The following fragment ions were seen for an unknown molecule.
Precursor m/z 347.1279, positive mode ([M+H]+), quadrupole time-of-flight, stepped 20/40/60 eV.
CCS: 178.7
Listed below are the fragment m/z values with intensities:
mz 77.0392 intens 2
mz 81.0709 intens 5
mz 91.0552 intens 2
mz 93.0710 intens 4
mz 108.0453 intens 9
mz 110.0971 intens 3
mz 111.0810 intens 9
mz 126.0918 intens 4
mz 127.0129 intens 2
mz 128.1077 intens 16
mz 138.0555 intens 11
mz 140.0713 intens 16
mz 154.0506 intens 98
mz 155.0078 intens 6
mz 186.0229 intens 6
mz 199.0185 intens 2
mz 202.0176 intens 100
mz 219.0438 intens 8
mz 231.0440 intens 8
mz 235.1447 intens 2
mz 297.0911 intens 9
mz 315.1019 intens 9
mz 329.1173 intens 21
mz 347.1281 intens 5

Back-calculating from [M+H]+, 347.1279 - 1.0073 yields a neutral mass of 346.1206 Da.
88 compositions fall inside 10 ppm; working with C14H22N2O6S (+2.2 ppm; RDBE 5).
The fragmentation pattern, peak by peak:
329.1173 C14H21N2O5S+, loss of water (H2O)
315.1019 C13H19N2O5S+, loss of methanol (CH4O)
297.0911 C13H17N2O4S+, loss of CH6O2
202.0176 C7H8NO4S+, loss of C7H15NO2
140.0713 C7H10NO2+, loss of C7H13NO4S
138.0555 C7H8NO2+, loss of C7H15NO4S
128.1077 C7H14NO+, loss of C7H9NO5S
111.0810 C7H11O+, loss of C7H12N2O5S
108.0453 C6H6NO+, loss of C8H17NO5S
Which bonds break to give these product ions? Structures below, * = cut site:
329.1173 *CCC1(CNS(=O)(=O)c2cc(C(=O)OC)n(C)c2)CCOC1
297.0911 *CCC1(CNS(=O)(=O)c2cc(C(*)=O)n(C)c2)CCOC1
202.0176 *S(=O)(=O)c1cc(C(=O)OC)n(C)c1
140.0713 *c1cc(C(=O)OC)n(C)c1
Output: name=methyl 4-({[3-(2-hydroxyethyl)oxolan-3-yl]methyl}sulfamoyl)-1-methyl-1H-pyrrole-2-carboxylate; formula=C14H22N2O6S; smiles=COC(=O)c1cc(S(=O)(=O)NCC2(CCO)CCOC2)cn1C
Note: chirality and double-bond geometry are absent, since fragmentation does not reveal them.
